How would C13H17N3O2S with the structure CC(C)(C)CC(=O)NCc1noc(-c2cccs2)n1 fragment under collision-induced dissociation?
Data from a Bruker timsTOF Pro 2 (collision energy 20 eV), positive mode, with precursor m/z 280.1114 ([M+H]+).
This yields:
s (>30%): [182.039 [C7H8N3OS+]]
m (5-30%): [184.037	99.081 [C6H11O+]	71.085 [C5H11+]]
w (<5%): [280.111 [C13H18N3O2S+]	110.991]
